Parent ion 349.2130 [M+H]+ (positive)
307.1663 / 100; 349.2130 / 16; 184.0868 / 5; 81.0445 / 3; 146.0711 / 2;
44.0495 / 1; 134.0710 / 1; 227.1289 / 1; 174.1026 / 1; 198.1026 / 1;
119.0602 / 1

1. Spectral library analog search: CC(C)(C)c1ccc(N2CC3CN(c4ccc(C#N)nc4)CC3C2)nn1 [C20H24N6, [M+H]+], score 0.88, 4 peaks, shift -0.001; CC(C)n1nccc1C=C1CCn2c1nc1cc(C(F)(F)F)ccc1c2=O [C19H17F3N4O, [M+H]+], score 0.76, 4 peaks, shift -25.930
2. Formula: C20H24N6
3. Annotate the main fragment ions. 307.1663 C17H19N6+, 184.0868 C11H10N3+
4. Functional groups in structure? benzene ring, pyrrolidine, imidazole, pyrimidine
5. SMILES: c1ccc2c(c1)nc(N1CC3CN(c4ccncn4)CC3C1)n2C(C)C
6. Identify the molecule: 1-(propan-2-yl)-2-[5-(pyrimidin-4-yl)-octahydropyrrolo[3,4-c]pyrrol-2-yl]-1H-1,3-benzodiazole
7. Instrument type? Orbitrap ID-X
8. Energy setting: NCE 45
